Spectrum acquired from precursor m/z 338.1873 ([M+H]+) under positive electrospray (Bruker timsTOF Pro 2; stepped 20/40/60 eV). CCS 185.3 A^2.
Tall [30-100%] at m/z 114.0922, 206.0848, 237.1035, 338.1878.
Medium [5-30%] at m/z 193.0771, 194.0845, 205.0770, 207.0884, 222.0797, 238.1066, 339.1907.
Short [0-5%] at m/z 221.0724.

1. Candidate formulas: C15H26F3N3S (+0.2 ppm), C20H23N3O2 (+3.0 ppm), C15H24ClN7 (+5.5 ppm), C15H21F2N7 (-7.8 ppm), C13H28N3O5P (+10.0 ppm); 29 CHNOPSFCl formulas within 10 ppm
2. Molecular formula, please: C20H23N3O2
3. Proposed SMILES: COc1ccc(-n2c(CN3CCOC(C)C3)nc3ccccc32)cc1
